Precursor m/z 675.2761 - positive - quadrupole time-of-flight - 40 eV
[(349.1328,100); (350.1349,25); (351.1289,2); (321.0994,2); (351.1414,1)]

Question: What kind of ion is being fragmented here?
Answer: [2M+Na]+
Question: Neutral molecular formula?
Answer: C19H19FN2O2
